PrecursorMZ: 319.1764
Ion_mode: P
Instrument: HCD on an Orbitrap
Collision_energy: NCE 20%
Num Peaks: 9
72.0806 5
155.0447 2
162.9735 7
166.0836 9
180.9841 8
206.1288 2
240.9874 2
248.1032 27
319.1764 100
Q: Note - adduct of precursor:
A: [M+H]+
Q: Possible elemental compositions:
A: C16H22N4O3 (-0.2 ppm), C16H30O2S2 (+1.3 ppm), C11H23ClN8O (+2.5 ppm); 14 CHNOPSFCl formulas within 5 ppm
Q: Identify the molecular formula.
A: C16H22N4O3
Q: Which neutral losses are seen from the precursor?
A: C4H9N (pyrrolidine) to 248.1032
Q: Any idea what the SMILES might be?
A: C1CCC(C(=O)N2CCCC2)CN1C(=O)c1cc(OC)ncn1
